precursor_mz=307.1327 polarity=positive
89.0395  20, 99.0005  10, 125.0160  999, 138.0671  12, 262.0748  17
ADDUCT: [M+H]+
CANDIDATE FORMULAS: C20H18O3 (-0.6 ppm), C15H19ClN4O (+2.2 ppm), C15H21F3OS (-3.6 ppm), C8H13F3N10 (-7.4 ppm); 42 CHNOPSFCl formulas within 10 ppm
FORMULA: C15H19ClN4O
FRAGMENTS: 125.0160 C7H6Cl+
DIAGNOSTIC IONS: 125.0160 = chlorobenzyl
SMILES: CN(C)CCN(Cc1ccc(Cl)cc1)C(=O)c1cc[nH]n1
INSTRUMENT: Bruker timsTOF Pro 2
COLLISION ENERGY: 40 eV
CCS: 172.2
